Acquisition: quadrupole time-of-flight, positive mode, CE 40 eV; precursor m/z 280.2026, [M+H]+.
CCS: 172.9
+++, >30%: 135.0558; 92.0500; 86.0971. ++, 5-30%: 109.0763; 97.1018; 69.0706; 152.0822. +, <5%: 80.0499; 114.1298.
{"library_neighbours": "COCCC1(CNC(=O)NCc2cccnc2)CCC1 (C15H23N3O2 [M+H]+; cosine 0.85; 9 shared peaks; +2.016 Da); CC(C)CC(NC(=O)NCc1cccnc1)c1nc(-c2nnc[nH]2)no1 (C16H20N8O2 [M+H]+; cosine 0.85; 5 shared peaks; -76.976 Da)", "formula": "C15H25N3O2", "fragments": "135.0558 C7H7N2O+, 92.0500 C6H6N+, 86.0971 C5H12N+", "rdbe": "5", "smiles": "COCCC(NC(=O)NCc1cccnc1)C(C)(C)C"}
